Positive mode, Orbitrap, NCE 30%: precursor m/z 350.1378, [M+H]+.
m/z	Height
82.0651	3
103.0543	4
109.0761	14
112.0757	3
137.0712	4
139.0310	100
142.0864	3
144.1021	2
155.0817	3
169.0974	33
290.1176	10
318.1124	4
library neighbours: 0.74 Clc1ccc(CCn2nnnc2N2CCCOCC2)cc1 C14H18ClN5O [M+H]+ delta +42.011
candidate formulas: C16H20ClN5O2 (-0.1 ppm), C11H17F2N7O4 (-1.4 ppm), C14H24FN3O2S2 (+3.2 ppm), C10H24FN3O7S (-3.9 ppm), C12H26F2NO4PS (+4.9 ppm); 36 CHNOPSFCl formulas within 5 ppm
formula: C16H20ClN5O2
fragments: 318.1124 C15H17ClN5O+, 290.1176 C14H17ClN5+, 142.0864 C7H12NO2+, 139.0310 C8H8Cl+, 103.0543 C8H7+
smiles: COC(=O)C1CCN(c2nnnn2CCc2ccc(Cl)cc2)CC1
